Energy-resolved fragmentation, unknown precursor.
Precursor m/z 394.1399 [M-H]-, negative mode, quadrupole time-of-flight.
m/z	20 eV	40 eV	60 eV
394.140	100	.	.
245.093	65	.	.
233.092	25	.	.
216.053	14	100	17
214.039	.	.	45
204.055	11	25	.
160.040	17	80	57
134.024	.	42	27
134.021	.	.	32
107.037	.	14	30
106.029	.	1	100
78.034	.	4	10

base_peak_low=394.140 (C21H20N3O5-); base_peak_high=106.029 (C6H4NO-)
Which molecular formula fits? C21H21N3O5
Q: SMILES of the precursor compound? c12cc(C(=O)N(CC)CC(=O)Nc3ccc(OC)cc3)ccc1C(=O)N(C)C2=O
